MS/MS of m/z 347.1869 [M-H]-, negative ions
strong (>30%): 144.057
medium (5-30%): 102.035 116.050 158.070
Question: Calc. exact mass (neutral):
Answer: 348.1950
Question: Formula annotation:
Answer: C21H24N4O
Question: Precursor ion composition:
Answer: C21H23N4O-
Question: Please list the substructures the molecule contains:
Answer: amide; benzene ring
Question: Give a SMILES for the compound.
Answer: CC(C)(C)C(NC(=O)Cn1cnc(-c2ccccc2)n1)c1ccccc1
Question: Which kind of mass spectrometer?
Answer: Bruker timsTOF Pro 2
Question: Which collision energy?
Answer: 40 eV
Question: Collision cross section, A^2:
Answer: 203.2
